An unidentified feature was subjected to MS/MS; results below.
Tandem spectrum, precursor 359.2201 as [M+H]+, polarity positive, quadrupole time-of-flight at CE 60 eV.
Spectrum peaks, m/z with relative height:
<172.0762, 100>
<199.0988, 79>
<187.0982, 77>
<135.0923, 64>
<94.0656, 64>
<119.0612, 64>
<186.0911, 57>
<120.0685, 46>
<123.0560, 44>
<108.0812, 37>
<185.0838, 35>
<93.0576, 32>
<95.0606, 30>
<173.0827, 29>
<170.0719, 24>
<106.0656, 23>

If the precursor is [M+H]+, then M = 359.2201 - 1.0073 = 358.2128 Da.
How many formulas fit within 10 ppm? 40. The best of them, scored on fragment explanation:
C18H26N6O2 +3.1 ppm, 100%
C13H27ClN10 +5.5 ppm, 63%
C17H30N2O6 +6.8 ppm, 65%
C13H24F2N10 -7.0 ppm, 74%
C23H26N4 -8.2 ppm, 94%
C23H26N4 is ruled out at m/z 123.0560, a fragment that C18H26N6O2 explains as C6H7N2O+.
best_formula=C18H26N6O2 ppm_error=+3.1 rdbe=9
Product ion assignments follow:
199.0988 C11H11N4+, loss of C7H16N2O2
187.0982 C10H11N4+, loss of C8H16N2O2
185.0838 C10H9N4+, loss of C8H18N2O2
135.0923 C8H11N2+, loss of C10H16N4O2
123.0560 C6H7N2O+, loss of C12H20N4O
120.0685 C7H8N2+, loss of C11H19N4O2
119.0612 C7H7N2+, loss of C11H20N4O2
95.0606 C5H7N2+, loss of C13H20N4O2
93.0576 C6H7N+, loss of C12H20N5O2
With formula C18H26N6O2, the structure that explains the spectrum is Cn1cc(CN2CCC(O)C2)c(C(=O)NCc2c(C3CC3)cnn2C)n1.
